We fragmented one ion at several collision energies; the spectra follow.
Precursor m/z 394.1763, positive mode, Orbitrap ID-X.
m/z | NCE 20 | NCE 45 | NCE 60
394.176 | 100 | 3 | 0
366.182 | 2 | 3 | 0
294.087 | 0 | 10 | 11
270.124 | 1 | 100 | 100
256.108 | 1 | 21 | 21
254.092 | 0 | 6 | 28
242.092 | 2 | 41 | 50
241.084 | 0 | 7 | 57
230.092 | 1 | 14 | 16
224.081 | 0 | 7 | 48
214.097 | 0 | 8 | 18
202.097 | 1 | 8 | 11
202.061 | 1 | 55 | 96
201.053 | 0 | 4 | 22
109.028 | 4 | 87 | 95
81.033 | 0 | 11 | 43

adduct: [M+H]+
fragments: 294.087 C16H12N3O3+; 256.108 C14H14N3O2+; 254.092 C14H12N3O2+; 242.092 C13H12N3O2+; 230.092 C12H12N3O2+; 224.081 C13H10N3O+; 214.097 C12H12N3O+; 202.097 C11H12N3O+
formula: C22H23N3O4
smiles: C=C(C)COc1ccc(-c2nc(N)ncc2Oc2ccccc2OCC)c(O)c1
